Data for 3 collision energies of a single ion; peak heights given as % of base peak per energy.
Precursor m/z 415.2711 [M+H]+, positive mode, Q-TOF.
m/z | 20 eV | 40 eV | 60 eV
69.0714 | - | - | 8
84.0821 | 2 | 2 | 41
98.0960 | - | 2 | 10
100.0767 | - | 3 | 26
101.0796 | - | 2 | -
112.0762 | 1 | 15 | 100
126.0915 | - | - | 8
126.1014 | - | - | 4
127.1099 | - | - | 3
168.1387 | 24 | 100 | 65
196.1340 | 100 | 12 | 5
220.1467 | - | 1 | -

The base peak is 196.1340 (C11H18NO2+) when the collision energy is low and 112.0762 (C6H10NO+) when it is high.
1. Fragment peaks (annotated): 196.1340 C11H18NO2+, 168.1387 C10H18NO+, 112.0762 C6H10NO+, 100.0767 C5H10NO+, 98.0960 C6H12N+, 84.0821 C5H10N+
2. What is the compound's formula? C23H34N4O3
3. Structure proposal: CC(C)CC(C(=O)N1CCC(CNC(=O)c2ccccn2)CC1)N1CCCCC1=O
4. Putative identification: N-({1-[4-methyl-2-(2-oxopiperidin-1-yl)pentanoyl]piperidin-4-yl}methyl)pyridine-2-carboxamide
